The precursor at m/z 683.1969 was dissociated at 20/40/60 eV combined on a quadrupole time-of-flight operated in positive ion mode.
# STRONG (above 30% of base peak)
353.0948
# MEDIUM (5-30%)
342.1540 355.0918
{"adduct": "[2M+Na]+", "neutral_mass": "330.1050", "formula": "C14H19FN2O4S", "precursor_ion": "C28H38F2N4NaO8S2+"}
